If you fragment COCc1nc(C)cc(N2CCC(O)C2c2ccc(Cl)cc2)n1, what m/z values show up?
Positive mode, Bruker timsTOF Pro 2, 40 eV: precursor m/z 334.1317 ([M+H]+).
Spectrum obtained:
93.045 / 0.33, 107.061 / 0.17, 122.072 / 0.28, 125.015 / 0.24, 134.072 / 0.20, 135.079 / 0.14, 154.098 / 0.25, 166.098 / 1.00, 258.079 / 0.14, 284.095 / 0.14, 302.106 / 0.60, 334.132 / 0.46
CCS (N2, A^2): 180.6
